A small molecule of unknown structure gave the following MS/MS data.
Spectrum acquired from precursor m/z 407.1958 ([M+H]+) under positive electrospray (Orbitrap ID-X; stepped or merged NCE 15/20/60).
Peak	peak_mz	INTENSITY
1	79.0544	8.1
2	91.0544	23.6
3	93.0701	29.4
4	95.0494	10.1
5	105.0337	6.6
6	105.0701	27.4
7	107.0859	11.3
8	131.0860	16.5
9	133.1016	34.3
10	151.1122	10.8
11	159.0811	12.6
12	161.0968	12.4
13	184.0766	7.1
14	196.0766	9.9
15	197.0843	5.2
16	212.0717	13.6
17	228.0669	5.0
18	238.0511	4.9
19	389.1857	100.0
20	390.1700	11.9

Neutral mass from [M+H]+: 407.1958 - 1.0073 = 406.1885 Da.
52 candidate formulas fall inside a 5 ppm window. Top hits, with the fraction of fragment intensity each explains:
C19H27ClN6O2 +0.3 ppm, 100%
C24H26N2O4 -1.8 ppm, 100%
C15H28FN6O4P -2.1 ppm, 100%
Candidate C24H26N2O4 preferred (-1.8 ppm, RDBE 13); candidates such as C19H27ClN6O2 achieve the same coverage only with more heteroatom kinds.
Annotated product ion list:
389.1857 C24H25N2O3+, loss of water (H2O)
133.1016 C10H13+, loss of C14H14N2O4
105.0701 C8H9+, loss of C16H18N2O4
93.0701 C7H9+, loss of C17H18N2O4
91.0544 C7H7+, loss of C17H20N2O4
Hence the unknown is NC(=O)c1cccc(Oc2ccc(NC(=O)C34CC5CC(CC(O)(C5)C3)C4)cc2)c1, corresponding to C24H26N2O4.
